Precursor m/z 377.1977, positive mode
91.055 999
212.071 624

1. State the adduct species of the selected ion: [M+H]+
2. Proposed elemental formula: C22H24N4O2
3. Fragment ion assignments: 212.071 C13H10NO2+; 91.055 C7H7+
4. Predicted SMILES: N1(C(=O)c2cccn(Cc3ccccc3)c2=O)CCC(Cc2cnn(C)c2)C1
5. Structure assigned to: 1-benzyl-3-{3-[(1-methyl-1H-pyrazol-4-yl)methyl]pyrrolidine-1-carbonyl}-1,2-dihydropyridin-2-one
6. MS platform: Bruker timsTOF Pro 2
7. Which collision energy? 40 eV
8. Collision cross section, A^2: 188.0
